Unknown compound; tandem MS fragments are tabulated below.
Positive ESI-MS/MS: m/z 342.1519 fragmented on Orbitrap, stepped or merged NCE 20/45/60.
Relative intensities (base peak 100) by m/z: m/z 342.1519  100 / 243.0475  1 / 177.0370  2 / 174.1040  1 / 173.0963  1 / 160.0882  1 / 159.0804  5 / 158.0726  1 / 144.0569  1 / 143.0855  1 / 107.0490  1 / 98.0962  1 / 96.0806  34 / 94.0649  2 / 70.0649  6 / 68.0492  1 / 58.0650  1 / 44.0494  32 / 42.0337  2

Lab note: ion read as [M+H]+, so M = 342.1519 - 1.0073 = 341.1446 Da.
Taking C20H23NO2S from the 20 candidates at 5 ppm (-1.0 ppm error, RDBE 10).
Observed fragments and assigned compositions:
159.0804 C11H11O+, loss of C9H13NOS
96.0806 C6H10N+, loss of C14H14O2S
70.0649 C4H8N+, loss of C16H16O2S
44.0494 C2H6N+, loss of C18H18O2S
The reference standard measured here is methyl 11-(1-methyl-4-piperidinyl)-11H-dibenzo[b,e][1,4]oxathiepin-2-yl ether, C20H23NO2S, COc1ccc2c(c1)C(C1CCN(C)CC1)Oc1ccccc1S2.
Closely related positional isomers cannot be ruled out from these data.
